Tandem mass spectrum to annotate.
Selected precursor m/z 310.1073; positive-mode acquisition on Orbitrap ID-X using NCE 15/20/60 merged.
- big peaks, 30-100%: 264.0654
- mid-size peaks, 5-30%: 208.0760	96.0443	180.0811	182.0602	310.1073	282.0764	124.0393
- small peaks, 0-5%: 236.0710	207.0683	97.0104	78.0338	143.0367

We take [M+H]+, so the intact neutral weighs 310.1073 - 1.0073 = 309.1000 Da.
My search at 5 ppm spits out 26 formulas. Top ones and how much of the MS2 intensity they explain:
C18H15NO4 -0.3 ppm, 99%
C9H17FN5O4P -0.6 ppm, 99%
C8H13F2N7O4 +1.0 ppm, 98%
C12H16N5O3P +3.1 ppm, 95%
C11H12FN7O3 +4.7 ppm, 95%
Tied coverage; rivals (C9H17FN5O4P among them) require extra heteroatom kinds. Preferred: C18H15NO4, -0.3 ppm, RDBE 12.
Identify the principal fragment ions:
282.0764 C16H12NO4+, loss of ethylene (C2H4)
264.0654 C16H10NO3+, loss of ethanol (C2H6O)
208.0760 C14H10NO+, loss of C4H6O3
182.0602 C12H8NO+, loss of C6H8O3
The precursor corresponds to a C18H15NO4 species with structure CCOC(=O)c1cc(Oc2ccccc2)c2ccccn2c1=O.
